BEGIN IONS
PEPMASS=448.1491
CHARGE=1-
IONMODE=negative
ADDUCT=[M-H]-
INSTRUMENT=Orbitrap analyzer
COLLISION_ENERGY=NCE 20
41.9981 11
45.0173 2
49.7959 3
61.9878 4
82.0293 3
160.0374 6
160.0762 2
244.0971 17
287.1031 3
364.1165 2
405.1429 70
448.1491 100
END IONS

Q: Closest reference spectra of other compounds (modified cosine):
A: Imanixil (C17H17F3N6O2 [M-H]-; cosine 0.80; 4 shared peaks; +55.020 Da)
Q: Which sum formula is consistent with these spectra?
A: C22H22F3N3O4
Q: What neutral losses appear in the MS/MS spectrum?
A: CHNO (isocyanic acid) to 405.1429
Q: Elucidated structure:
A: COCCOc1ccc(C2NC(=O)NC(C)=C2C(=O)Nc2ccccc2C(F)(F)F)cc1
